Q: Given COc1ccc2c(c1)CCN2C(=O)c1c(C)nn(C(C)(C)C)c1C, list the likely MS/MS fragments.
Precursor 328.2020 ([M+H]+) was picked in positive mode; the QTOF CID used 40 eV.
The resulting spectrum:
ABUNDANT: 123.056 [C6H7N2O+],148.076 [C9H10NO+]
LESS ABUNDANT: 119.073 [C8H9N+],133.053 [C8H7NO+],150.092 [C9H12NO+],272.140 [C15H18N3O2+]
LOW ABUNDANCE: 95.061 [C5H7N2+],117.058 [C8H7N+]
CCS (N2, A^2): 184.5
